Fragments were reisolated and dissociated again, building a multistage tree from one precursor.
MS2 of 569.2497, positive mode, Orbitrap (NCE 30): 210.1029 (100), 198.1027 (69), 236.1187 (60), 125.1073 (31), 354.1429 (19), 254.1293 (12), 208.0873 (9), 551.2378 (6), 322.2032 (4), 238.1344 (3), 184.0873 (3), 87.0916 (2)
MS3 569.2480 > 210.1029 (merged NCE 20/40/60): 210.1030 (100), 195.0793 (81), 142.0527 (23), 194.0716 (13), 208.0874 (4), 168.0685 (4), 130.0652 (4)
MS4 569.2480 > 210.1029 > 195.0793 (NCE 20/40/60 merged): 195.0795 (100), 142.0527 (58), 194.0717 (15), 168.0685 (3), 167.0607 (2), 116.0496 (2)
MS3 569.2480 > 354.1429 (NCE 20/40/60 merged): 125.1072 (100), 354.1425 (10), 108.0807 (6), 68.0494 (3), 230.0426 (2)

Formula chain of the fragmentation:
C29H32F3N6O3+ -(C16H20F3N3O3)-> C13H12N3+ -(CH3)-> C12H9N3+
C29H32F3N6O3+ -(C12H13N3O)-> C17H19F3N3O2+
Question: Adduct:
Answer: [M+H]+
Question: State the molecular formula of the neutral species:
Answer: C29H31F3N6O3
Question: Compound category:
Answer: Benzenoids > Benzene and substituted derivatives > Benzoic acids and derivatives
Question: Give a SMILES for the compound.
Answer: O=C(NCC(=O)N1CCC(NC2CCC(O)(c3ccc(-c4ncccn4)cn3)CC2)C1)c1cccc(C(F)(F)F)c1
